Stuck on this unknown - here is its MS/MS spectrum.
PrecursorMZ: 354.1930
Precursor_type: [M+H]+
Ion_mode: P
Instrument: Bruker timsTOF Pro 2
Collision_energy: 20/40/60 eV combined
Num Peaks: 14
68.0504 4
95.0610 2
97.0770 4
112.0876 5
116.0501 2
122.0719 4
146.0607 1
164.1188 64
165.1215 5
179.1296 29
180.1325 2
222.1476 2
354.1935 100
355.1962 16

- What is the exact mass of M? 353.1852
- what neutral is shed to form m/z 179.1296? C10H9NO2
- Elemental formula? C19H23N5O2
- Equivalents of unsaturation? 11
- What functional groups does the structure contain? amide, nitrile, benzene ring
- Best-matching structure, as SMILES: CC(C)c1nc2n(n1)CCCC2NC(=O)COc1ccc(CC#N)cc1
